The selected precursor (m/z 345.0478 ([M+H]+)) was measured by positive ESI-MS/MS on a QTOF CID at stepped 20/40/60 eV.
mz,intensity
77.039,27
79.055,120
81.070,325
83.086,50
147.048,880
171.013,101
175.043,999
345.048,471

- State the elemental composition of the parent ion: C14H15ClFN2O3S+
- Fragment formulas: 171.013 C7H5ClFN2+, 147.048 C6H11O2S+, 81.070 C6H9+
- Predicted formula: C14H14ClFN2O3S
- Candidate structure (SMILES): S1(=O)(=O)CCCC(Cc2nc(-c3ccc(Cl)cc3F)no2)C1
